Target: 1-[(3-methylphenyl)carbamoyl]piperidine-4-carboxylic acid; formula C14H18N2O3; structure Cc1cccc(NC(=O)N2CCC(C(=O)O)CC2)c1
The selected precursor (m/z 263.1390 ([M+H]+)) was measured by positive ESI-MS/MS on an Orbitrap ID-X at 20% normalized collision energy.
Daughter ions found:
High (over 30%): 112.076, 130.086, 263.138
Mid (5 to 30%): 156.065
Low (up to 5%): 84.081, 128.071
